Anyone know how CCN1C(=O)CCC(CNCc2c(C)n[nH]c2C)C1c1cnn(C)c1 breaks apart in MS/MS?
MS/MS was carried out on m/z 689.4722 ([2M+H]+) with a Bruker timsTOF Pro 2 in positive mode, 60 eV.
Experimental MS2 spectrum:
s above 30% of base peak: 109.077 208.146 | m 5-30%: 220.145 138.103 | w below 5%: 133.076 163.087 121.077
CCS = 267.2
